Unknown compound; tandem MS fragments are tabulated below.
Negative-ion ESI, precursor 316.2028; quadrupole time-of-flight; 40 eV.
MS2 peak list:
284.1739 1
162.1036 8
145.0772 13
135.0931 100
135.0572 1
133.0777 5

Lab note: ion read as [M-H]-, so M = 316.2028 + 1.0073 = 317.2101 Da.
Of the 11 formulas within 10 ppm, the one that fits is C18H27N3O2 (-0.8 ppm, RDBE 7).
What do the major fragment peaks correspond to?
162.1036 C9H12N3-, loss of C9H14O2
145.0772 C9H9N2-, loss of C9H17NO2
135.0931 C8H11N2-, loss of C10H15NO2
133.0777 C8H9N2-, loss of C10H17NO2
Fragment-to-structure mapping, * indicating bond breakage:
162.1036 *C1CC(c2nc(C)c(C)[nH]2)N(*)C1
Compound: COC1CC(c2nc(C)c(C)[nH]2)N(C(=O)C(C)=C2CCCC2)C1; Formula: C18H27N3O2
